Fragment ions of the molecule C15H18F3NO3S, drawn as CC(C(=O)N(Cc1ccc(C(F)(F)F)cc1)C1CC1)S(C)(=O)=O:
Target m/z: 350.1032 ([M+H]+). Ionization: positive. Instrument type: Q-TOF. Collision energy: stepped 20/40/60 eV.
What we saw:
(109.0458, 18)|(119.0299, 2)|(139.0363, 2)|(159.0426, 100)|
(199.0735, 3)|(216.1005, 14)|(350.1050, 3)
CCS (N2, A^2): 176.0
